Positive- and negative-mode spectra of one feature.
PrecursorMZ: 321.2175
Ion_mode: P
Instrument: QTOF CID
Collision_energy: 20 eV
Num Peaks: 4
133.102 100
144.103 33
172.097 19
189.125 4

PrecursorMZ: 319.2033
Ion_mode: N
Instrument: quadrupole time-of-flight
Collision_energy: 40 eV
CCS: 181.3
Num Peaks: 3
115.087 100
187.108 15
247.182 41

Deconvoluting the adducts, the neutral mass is 320.2102 from 321.2175 as [M+H]+; 320.2106 from 319.2033 as [M-H]-.
FORMULA: C18H28N2O3
FRAGMENTS: from the [M-H]- precursor, 247.182 C15H23N2O-, 187.108 C8H15N2O3-, 115.087 C5H11N2O-
SMILES: COCC(=O)NC(C(=O)NC(C)c1cccc(C)c1C)C(C)C
